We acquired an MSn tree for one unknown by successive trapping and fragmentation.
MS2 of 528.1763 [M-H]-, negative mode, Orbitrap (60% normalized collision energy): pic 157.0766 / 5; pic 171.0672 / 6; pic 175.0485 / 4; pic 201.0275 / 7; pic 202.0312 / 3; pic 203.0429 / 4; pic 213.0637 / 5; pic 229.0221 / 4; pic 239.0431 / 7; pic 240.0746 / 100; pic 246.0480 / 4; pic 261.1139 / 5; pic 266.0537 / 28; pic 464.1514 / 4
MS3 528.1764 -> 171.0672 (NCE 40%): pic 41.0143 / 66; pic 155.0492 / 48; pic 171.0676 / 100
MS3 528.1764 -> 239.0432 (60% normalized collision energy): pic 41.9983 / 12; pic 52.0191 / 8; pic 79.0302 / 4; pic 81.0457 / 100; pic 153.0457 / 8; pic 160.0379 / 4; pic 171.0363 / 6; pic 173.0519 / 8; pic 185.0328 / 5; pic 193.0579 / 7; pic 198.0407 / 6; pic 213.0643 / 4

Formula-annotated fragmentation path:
C28H21F3N7O- -(C19H14F3N3O)-> C9H7N4-
1. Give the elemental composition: C28H22F3N7O
2. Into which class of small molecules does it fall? Benzenoids > Benzene and substituted derivatives > Anilides
3. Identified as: Nilotinib
4. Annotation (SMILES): Cc1cn(-c2cc(NC(=O)c3ccc(C)c(Nc4nccc(-c5cccnc5)n4)c3)cc(C(F)(F)F)c2)cn1
